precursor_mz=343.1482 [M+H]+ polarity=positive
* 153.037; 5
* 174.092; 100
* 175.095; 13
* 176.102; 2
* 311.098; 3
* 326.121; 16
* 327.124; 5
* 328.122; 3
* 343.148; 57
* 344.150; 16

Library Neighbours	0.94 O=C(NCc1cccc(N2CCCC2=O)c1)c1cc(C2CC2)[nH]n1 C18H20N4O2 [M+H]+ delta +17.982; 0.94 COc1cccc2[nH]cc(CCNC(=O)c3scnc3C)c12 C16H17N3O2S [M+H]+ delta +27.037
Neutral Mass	342.1402
Formula	C19H22N2O2S
Fragments	326.121 C19H20NO2S+; 174.092 C11H12NO+; 153.037 C8H9OS+
Smiles	CS(=O)c1ccc(CNCc2cccc(N3CCCC3=O)c2)cc1
Name	1-[3-({[(4-methanesulfinylphenyl)methyl]amino}methyl)phenyl]pyrrolidin-2-one
Instrument	Bruker timsTOF Pro 2
Collision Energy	20 eV
Ccs	171.9
